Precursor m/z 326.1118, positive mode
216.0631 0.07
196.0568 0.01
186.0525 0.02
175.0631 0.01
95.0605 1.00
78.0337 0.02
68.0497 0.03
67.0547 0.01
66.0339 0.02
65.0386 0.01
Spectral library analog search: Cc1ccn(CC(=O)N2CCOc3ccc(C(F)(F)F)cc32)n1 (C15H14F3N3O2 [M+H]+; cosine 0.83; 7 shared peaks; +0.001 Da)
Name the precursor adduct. [M+H]+
Which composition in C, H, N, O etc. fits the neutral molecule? C15H14F3N3O2
Calculated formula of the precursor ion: C15H15F3N3O2+
Resolved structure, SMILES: Cc1ccn(CC(=O)N2CCOc3c2cccc3C(F)(F)F)n1
MS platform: Bruker timsTOF Pro 2
CE: 40 eV
CCS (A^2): 172.1
